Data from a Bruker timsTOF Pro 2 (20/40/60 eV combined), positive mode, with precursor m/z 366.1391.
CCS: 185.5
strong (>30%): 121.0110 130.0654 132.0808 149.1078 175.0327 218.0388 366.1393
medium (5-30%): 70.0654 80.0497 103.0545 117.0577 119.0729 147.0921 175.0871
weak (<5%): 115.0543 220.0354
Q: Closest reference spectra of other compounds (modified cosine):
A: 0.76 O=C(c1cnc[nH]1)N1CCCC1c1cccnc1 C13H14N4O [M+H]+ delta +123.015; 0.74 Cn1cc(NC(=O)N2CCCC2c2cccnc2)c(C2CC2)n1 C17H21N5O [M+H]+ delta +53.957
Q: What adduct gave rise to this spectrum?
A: [M+H]+
Q: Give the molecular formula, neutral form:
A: C19H19N5OS
Q: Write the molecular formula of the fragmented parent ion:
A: C19H20N5OS+
Q: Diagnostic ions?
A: 70.0654 = pyrrolinium (proline/pyrrolidine immonium)
Q: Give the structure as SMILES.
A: O=C(NCc1nnc(-c2ccccc2)s1)N1CCCC1c1ccncc1
